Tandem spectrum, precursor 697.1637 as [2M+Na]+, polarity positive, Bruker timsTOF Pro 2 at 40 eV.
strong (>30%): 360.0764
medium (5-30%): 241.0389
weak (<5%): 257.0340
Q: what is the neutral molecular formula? C18H12FN3O3. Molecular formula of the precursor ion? C36H24F2N6NaO6+. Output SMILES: n1onc(-c2ccccc2)c1NC(=O)c1oc2ccc(F)cc2c1C.
